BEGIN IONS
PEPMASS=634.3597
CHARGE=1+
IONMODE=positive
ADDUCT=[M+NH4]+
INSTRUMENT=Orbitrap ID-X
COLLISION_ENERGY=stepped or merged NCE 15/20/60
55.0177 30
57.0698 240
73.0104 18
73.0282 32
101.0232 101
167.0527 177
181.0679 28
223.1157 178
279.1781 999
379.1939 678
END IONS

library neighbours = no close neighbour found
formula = C35H52O5S2
rdbe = 10
smiles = CC(C)(Sc1cc(C(C)(C)C)c(O)c(C(C)(C)C)c1)Sc1cc(C(C)(C)C)c(OC(=O)CCC(=O)O)c(C(C)(C)C)c1
name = Succinobucol
